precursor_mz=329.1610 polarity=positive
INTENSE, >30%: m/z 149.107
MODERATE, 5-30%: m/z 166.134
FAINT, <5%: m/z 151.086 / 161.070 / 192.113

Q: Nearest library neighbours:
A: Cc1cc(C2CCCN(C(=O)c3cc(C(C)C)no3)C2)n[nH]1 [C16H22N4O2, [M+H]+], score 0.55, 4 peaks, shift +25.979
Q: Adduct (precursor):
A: [M+H]+
Q: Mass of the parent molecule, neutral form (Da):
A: 328.1535
Q: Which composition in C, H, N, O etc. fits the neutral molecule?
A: C17H20N4O3
Q: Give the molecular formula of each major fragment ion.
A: 166.134 C9H16N3+, 161.070 C9H9N2O+, 149.107 C9H13N2+
Q: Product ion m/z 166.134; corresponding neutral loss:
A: C8H5NO3
Q: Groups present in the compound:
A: urea, benzene ring, pyrazole
Q: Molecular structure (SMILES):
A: Cn1nc(CNC(=O)Nc2ccc3c(c2)OCO3)c2c1CCCC2
Q: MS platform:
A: Orbitrap ID-X
Q: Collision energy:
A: NCE 30%
